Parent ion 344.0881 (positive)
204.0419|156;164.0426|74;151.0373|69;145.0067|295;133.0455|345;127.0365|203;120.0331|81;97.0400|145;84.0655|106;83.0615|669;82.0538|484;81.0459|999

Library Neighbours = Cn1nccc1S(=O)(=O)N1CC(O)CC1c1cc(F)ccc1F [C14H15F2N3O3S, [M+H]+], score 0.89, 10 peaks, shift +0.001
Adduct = [M+H]+
Candidate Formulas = C14H15F2N3O3S (+1.8 ppm), C11H19ClF5NOS (+3.6 ppm), C10H14F4N5O2P (-3.8 ppm), C9H16ClF2N7OS (+4.3 ppm), C15H14N5O3P (-7.6 ppm); 91 CHNOPSFCl formulas within 10 ppm
Formula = C14H15F2N3O3S
Fragments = 164.0426 C10H6F2+; 145.0067 C4H5N2O2S+; 127.0365 C7H5F2+; 83.0615 C4H7N2+; 82.0538 C4H6N2+
Smiles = Cn1nccc1S(=O)(=O)N1CC(O)CC1c1ccc(F)c(F)c1
Instrument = Bruker timsTOF Pro 2
Collision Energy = 60 eV
Ccs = 167.5
